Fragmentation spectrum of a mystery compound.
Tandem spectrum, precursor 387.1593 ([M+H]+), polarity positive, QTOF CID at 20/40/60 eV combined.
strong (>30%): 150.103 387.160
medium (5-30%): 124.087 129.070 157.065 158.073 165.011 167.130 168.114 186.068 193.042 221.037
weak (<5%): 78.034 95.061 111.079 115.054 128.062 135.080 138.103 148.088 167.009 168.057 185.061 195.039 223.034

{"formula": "C20H23ClN4O2", "smiles": "CCc1nc2n(n1)CC(NC(=O)C1CC13CCOc1ccc(Cl)cc13)CC2"}
